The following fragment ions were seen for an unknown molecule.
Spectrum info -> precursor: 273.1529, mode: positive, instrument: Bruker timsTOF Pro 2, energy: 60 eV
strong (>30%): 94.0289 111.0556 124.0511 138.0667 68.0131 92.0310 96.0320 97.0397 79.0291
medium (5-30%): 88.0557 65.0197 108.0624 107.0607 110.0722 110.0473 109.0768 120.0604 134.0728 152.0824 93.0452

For [M+H]+ the neutral molecule weighs 273.1529 - 1.0073 = 272.1456.
11 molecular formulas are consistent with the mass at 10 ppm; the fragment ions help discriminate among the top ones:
C12H18F2N4O +2.8 ppm, 98%
C12H21FN4S -5.4 ppm, 43%
C15H17FN4 +7.0 ppm, 41%
Second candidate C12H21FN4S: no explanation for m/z 111.0556. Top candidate C12H18F2N4O: C5H7N2O+.
Most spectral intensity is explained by C12H18F2N4O; it sits at +2.8 ppm with RDBE 5.
Major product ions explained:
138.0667 C6H8N3O+, loss of C6H11F2N
124.0511 C5H6N3O+, loss of C7H13F2N
111.0556 C5H7N2O+, loss of C7H12F2N2
97.0397 C4H5N2O+, loss of C8H14F2N2
96.0320 C4H4N2O+, loss of C8H15F2N2
94.0289 C5H4NO+, loss of C7H15F2N3
92.0310 C3H4F2N+, loss of C9H15N3O
88.0557 C4H7FN+, loss of C8H12FN3O
79.0291 C4H3N2+, loss of C8H16F2N2O
Fragment-to-structure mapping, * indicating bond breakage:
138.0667 *N(*)c1cc(OCC)ncn1
111.0556 *COc1cc(*)ncn1
97.0397 *Oc1cc(*)ncn1
96.0320 *Oc1cc(*)ncn1
Here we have 4-[4-(2,2-difluoroethyl)piperazin-1-yl]-6-ethoxypyrimidine, C12H18F2N4O, whose SMILES is CCOc1cc(N2CCN(CC(F)F)CC2)ncn1.
